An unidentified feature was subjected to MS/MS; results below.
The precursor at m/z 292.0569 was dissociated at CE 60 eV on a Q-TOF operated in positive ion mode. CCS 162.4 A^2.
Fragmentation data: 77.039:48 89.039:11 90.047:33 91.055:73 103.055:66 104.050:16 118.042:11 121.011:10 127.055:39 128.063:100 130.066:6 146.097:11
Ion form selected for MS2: [M+H]+. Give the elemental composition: C13H13N3OS2. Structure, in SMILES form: O=C(NC1CC1)C(Sc1nncs1)c1ccccc1.
